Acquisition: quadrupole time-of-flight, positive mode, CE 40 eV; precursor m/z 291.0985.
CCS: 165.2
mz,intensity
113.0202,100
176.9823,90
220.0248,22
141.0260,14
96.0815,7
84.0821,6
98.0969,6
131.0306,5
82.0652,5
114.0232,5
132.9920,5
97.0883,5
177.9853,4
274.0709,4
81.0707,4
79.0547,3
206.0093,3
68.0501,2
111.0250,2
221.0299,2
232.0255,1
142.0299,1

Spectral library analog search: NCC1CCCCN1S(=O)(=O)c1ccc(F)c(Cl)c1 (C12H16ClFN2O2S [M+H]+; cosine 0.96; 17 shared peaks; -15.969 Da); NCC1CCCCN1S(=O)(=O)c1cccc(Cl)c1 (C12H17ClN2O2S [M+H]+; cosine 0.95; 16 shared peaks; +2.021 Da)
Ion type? [M+H]+
Empirical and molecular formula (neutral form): C12H16F2N2O2S
Which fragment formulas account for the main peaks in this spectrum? 220.0248 C8H8F2NO2S+, 176.9823 C6H3F2O2S+, 113.0202 C6H3F2+, 96.0815 C6H10N+, 84.0821 C5H10N+
Identified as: 1-[1-(3,5-difluorobenzenesulfonyl)piperidin-2-yl]methanamine
Assigned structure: NCC1CCCCN1S(=O)(=O)c1cc(F)cc(F)c1
